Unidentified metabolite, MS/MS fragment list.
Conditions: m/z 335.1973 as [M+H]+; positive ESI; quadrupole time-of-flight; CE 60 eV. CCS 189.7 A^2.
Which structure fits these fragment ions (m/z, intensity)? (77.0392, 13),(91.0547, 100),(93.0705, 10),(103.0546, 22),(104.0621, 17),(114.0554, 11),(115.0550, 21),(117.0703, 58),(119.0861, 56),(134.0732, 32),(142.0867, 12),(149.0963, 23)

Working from [M+H]+: M = 335.1973 - 1.0073 = 334.1900 Da.
28 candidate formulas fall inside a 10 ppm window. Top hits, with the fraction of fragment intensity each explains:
C18H26N2O4 +2.3 ppm, 100%
C16H23FN6O -5.1 ppm, 94%
C18H27ClN4 -7.2 ppm, 88%
C23H26O2 -9.7 ppm, 94%
Peak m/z 142.0867 is consistent with C7H12NO2+, a subformula of C18H26N2O4 but not of C23H26O2.
Most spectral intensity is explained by C18H26N2O4; it sits at +2.3 ppm with RDBE 7.
Explaining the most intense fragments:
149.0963 C10H13O+, loss of C8H14N2O3
134.0732 C9H10O+, loss of C9H17N2O3
119.0861 C9H11+, loss of C9H16N2O4
117.0703 C9H9+, loss of C9H18N2O4
115.0550 C9H7+, loss of C9H20N2O4
103.0546 C8H7+, loss of C10H20N2O4
91.0547 C7H7+, loss of C11H20N2O4; benzyl/tropylium
Proposed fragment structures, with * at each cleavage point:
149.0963 *C(C)c1cc(C)ccc1OC
119.0861 *c1ccc(C)cc1C(*)C
117.0703 *c1ccc(C)cc1C(*)C
115.0550 *c1ccc(C)cc1C(*)C
Everything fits COc1ccc(C)cc1C(C)NC(=O)CCC(=O)N1CCOCC1, a C18H26N2O4 molecule.
